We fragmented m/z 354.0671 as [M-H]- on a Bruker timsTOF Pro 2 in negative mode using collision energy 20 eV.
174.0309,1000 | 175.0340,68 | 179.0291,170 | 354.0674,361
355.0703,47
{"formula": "C16H13N5O3S", "smiles": "Cc1c(C(=O)Nc2ccc3[nH]c(=O)[nH]c3c2)sc2ncn(C)c(=O)c12"}
